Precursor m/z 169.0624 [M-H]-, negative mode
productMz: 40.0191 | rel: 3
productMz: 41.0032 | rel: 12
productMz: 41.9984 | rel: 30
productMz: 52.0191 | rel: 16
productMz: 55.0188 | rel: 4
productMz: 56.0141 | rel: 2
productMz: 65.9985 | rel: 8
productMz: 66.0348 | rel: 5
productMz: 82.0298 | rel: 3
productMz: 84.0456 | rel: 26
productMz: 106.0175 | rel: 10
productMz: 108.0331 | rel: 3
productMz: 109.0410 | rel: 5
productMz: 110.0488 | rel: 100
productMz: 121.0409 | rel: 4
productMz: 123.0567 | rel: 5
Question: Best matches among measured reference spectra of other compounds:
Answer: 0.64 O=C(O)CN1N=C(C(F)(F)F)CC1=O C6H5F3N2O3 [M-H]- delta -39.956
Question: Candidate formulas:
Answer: C7H10N2O3 (+3.1 ppm), C4H11FN2O4 (-3.6 ppm), C5H12F2N2S (+4.4 ppm)
Question: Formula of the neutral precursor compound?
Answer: C7H10N2O3
Question: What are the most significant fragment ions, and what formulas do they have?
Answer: 110.0488 C5H6N2O-; 84.0456 C4H6NO-; 52.0191 C3H2N-; 41.9984 CNO-; 41.0032 C2HO-
Question: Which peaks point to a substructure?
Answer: 41.9984 = cyanate
Question: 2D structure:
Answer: CC1=NN(C)C(=O)C1CC(=O)O
Question: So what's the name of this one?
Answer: 2-(1,3-dimethyl-5-oxo-4,5-dihydro-1H-pyrazol-4-yl)acetic acid
Question: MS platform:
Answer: Orbitrap ID-X
Question: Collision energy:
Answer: 60% (normalized)
